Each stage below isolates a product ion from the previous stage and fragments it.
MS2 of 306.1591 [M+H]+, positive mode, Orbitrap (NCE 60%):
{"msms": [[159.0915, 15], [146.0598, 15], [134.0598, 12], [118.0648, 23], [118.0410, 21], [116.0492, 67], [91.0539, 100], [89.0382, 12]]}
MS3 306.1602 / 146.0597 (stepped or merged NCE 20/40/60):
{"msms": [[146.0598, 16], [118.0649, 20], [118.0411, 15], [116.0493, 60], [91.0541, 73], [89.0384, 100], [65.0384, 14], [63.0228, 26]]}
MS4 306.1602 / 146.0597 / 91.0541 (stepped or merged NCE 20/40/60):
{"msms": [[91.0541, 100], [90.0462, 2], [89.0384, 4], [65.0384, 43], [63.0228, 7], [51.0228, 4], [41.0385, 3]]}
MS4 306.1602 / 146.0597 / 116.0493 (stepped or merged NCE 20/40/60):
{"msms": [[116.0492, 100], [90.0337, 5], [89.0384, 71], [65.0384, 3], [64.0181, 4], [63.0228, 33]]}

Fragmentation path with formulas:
C19H20N3O+, minus C10H12N2 gives C9H8NO+, minus C2HNO gives C7H7+
C19H20N3O+, minus C10H12N2 gives C9H8NO+, minus CH2O gives C8H6N+
Which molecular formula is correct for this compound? C19H19N3O
What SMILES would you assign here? C1(C)=NN(C(C#N)c2ccccc2OC)C(c2ccccc2)C1
